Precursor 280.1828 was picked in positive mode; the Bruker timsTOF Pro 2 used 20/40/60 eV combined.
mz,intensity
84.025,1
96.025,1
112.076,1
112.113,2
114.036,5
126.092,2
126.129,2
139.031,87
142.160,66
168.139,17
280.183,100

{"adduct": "[M+H]+", "neutral_mass": "279.1747", "precursor_ion": "C15H23FN3O+", "fragments": "168.139 C10H18NO+, 142.160 C9H20N+, 139.031 C6H4FN2O+", "formula": "C15H22FN3O", "rdbe": "6", "groups": "urea; pyridine; piperidine; aryl fluoride", "smiles": "CC(C)(C)C1CCN(C(=O)Nc2ccncc2F)CC1"}
